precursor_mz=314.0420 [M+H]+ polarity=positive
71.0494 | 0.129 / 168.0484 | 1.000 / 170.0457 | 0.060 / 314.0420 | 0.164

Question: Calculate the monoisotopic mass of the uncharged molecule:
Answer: 313.0340
Question: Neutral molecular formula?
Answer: C14H13ClFNO2S
Question: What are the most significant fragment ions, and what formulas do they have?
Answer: 71.0494 C4H7O+
Question: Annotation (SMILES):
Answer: s1cc(COc2cccc(Cl)c2F)nc1C1CCCO1
Question: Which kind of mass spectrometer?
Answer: Bruker timsTOF Pro 2
Question: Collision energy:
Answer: 20 eV
Question: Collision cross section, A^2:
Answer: 165.6
